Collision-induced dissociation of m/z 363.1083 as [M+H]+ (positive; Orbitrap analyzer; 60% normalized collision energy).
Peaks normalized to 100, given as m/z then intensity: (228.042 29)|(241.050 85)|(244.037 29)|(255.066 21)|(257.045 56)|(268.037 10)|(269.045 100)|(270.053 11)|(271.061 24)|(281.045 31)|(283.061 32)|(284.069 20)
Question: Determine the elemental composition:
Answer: C18H18O8
Question: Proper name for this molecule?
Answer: Secosterigmatocystin
Question: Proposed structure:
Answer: COc1cc(O)c(C(CO)C(O)CO)c2oc3cccc(O)c3c(=O)c12
